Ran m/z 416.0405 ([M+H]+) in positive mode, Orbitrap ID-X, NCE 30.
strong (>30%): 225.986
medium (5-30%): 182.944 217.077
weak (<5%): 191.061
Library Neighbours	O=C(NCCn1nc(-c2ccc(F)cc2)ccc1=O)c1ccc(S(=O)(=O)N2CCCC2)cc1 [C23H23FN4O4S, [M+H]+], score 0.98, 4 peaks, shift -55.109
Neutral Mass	415.0332
Formula	C19H15BrFN3O2
Fragments	225.986 C9H9BrNO+, 217.077 C12H10FN2O+, 191.061 C10H8FN2O+, 182.944 C7H4BrO+
Groups	amide; benzene ring; aryl fluoride; aryl bromide
Smiles	O=C(NCCn1nc(-c2ccc(F)cc2)ccc1=O)c1cccc(Br)c1
